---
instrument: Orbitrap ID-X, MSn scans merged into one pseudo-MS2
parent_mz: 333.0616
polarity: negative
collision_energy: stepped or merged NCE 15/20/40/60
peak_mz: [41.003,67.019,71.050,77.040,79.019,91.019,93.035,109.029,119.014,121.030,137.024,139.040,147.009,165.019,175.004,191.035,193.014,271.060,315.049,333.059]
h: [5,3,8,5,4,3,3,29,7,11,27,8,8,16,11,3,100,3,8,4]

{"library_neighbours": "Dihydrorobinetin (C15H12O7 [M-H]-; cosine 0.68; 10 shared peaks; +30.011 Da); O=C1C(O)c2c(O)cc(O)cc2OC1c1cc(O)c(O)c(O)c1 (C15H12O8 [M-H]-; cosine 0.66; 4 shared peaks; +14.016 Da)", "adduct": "[M-H]-", "candidate_formulas": "C16H14O8 (0.0 ppm), C19H17Cl2F (-0.8 ppm), C11H15ClN4O6 (+2.6 ppm); 52 CHNOPSFCl formulas within 5 ppm", "formula": "C16H14O8", "fragments": "193.014 C9H5O5-, 175.004 C9H3O4-, 165.019 C8H5O4-, 147.009 C8H3O3-, 139.040 C7H7O3-, 137.024 C7H5O3-, 121.030 C7H5O2-, 109.029 C6H5O2-", "smiles": "Cc1c(O)cc2c(c1O)C(=O)C(O)C(c1cc(O)c(O)c(O)c1)O2", "name": "Cedrin"}
